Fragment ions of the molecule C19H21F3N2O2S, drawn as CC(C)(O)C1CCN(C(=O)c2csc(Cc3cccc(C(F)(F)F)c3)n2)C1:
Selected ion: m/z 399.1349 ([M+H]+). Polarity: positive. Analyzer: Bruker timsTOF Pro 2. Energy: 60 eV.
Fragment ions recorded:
strong (>30%): 202.0068 270.0205
medium (5-30%): 159.0425 288.0317 242.0252 215.0149
weak (<5%): 173.0307 191.0147 198.0535 183.0087 152.0105 84.9748
CCS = 195.4
